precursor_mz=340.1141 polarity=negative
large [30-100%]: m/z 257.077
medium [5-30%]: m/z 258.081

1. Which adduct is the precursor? [M-H]-
2. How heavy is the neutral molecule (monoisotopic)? 341.1209
3. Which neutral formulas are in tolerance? C15H20FN3O3S (+1.3 ppm), C23H19NS (-7.2 ppm), C12H21ClF5NO2 (+9.6 ppm); 63 CHNOPSFCl formulas within 10 ppm
4. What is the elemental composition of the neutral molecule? C15H20FN3O3S
5. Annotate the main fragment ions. 257.077 C11H14FN2O2S-
6. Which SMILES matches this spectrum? C=CCNC(=O)N1CCCC(NS(=O)(=O)c2cccc(F)c2)C1
7. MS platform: Bruker timsTOF Pro 2
8. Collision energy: 20 eV
9. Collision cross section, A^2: 174.5
